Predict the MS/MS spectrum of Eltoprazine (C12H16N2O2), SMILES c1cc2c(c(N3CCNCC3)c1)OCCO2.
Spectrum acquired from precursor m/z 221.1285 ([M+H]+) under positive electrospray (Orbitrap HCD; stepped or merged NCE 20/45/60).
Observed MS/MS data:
major (>30%): 178.0861 [C10H12NO2+] / 221.1284 [C12H17N2O2+]
moderate (5-30%): 109.0282 [C6H5O2+] / 122.0598 [C7H8NO+] / 150.0547 [C8H8NO2+] / 164.0704 [C9H10NO2+] / 176.0705 [C10H10NO2+]
minor (<5%): 106.0648 [C7H8N+]
